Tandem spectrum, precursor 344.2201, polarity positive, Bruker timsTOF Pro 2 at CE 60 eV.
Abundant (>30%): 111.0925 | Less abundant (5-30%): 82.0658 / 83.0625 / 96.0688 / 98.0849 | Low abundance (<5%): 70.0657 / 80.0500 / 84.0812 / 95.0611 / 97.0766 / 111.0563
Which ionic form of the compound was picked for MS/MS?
[M+H]+
Deduce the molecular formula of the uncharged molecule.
C17H25N7O
Translate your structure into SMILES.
Cc1nnc(CN2CCN(C)C(c3nc(C4CC4)no3)C2)n1C1CC1
